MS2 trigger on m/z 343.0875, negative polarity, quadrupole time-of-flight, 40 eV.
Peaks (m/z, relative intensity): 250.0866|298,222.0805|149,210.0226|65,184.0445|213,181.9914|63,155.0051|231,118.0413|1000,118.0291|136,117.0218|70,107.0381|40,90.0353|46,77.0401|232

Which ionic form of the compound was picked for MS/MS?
[M-H]-
Candidate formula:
C16H16N4O3S
Report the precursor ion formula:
C16H15N4O3S-
What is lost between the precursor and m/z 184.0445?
C8H5N3O
Compound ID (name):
2-(1H-1,2,3-benzotriazol-1-yl)-N-[4-(ethanesulfonyl)phenyl]acetamide
What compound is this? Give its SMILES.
CCS(=O)(=O)c1ccc(NC(=O)Cn2nnc3ccccc32)cc1
